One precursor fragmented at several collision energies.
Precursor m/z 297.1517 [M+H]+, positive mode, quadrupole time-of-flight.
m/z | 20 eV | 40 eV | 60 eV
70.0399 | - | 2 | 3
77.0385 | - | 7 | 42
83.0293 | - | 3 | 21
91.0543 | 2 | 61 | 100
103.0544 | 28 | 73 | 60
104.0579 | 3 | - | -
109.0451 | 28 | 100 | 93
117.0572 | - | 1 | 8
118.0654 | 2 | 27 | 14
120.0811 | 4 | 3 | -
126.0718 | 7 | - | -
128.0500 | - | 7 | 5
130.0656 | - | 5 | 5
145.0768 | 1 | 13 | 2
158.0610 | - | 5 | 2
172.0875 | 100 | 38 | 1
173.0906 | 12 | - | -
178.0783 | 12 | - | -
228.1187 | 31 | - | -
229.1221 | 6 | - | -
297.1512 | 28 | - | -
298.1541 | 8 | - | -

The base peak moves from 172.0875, C10H10N3+, at the lowest energy to 91.0543, C7H7+, at the highest.
fragments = 228.1187 C15H15FN+, 172.0875 C10H10N3+, 118.0654 C8H8N+, 109.0451 C7H6F+, 103.0544 C8H7+, 91.0543 C7H7+, 77.0385 C6H5+
formula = C17H17FN4
smiles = c1ccc(CNC(Cn2cncn2)c2ccccc2)c(F)c1
